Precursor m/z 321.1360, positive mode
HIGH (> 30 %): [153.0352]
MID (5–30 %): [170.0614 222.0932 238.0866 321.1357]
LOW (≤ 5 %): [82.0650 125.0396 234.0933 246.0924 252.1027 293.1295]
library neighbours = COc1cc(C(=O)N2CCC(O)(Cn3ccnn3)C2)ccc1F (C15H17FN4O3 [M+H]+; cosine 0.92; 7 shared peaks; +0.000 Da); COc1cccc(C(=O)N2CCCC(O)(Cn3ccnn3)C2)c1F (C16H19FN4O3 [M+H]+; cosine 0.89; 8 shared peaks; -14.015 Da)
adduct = [M+H]+
neutral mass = 320.1285
formula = C15H17FN4O3
fragments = 222.0932 C12H13FNO2+, 170.0614 C8H9FNO2+, 153.0352 C8H6FO2+
smiles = COc1cccc(C(=O)N2CCC(O)(Cn3ccnn3)C2)c1F
instrument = Bruker timsTOF Pro 2
collision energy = 20 eV
ccs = 171.9
